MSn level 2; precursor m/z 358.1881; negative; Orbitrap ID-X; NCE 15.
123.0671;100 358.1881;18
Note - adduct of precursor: [M-H]-
Determine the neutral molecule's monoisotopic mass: 359.1957
Molecular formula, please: C18H25N5O3
Q: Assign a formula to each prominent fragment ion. 123.0671 C5H7N4-
Loss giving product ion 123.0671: C13H17NO3
What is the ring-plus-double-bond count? 9
SMILES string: COc1ccc(CC(C)CNC(=O)N2CCn3cnnc3C2)cc1OC
